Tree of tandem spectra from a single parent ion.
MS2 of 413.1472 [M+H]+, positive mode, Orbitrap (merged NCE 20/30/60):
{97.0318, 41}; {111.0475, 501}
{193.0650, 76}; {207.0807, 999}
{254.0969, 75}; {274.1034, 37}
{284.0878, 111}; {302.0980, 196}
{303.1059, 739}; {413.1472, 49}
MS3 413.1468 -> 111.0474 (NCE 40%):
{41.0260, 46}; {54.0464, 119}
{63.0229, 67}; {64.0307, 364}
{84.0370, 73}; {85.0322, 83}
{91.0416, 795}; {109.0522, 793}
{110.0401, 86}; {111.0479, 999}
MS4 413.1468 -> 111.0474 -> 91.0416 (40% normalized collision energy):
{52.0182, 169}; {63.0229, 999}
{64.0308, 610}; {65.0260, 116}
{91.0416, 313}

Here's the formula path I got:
C26H19F2N2O+ -(C20H13FNO)-> C6H6FN+ -(FH)-> C6H5N+
formula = C26H18F2N2O
class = Benzenoids / Anthracenes
smiles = O=C1c2ccccc2C(Cc2ccnc(F)c2)(Cc2ccnc(F)c2)c2ccccc21
